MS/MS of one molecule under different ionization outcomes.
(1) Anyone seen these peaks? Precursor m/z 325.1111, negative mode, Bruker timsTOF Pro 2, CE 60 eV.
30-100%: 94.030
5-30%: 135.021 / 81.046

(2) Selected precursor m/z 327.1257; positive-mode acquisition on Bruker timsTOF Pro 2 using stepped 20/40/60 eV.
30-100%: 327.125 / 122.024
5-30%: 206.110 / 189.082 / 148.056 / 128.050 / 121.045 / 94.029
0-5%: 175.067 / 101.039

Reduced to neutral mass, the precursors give 326.1184 from 325.1111 as [M-H]-, 326.1184 from 327.1257 as [M+H]+.
Formula: C17H15FN4O2
Fragments: from the [M+H]+ precursor, 206.110 C11H13FN3+, 189.082 C11H10FN2+, 175.067 C10H8FN2+, 122.024 C6H4NO2+, 94.029 C5H4NO+
Smiles: c1(C(=O)NCc2cc(F)ccc2-n2ccnc2C)ccc(O)nc1
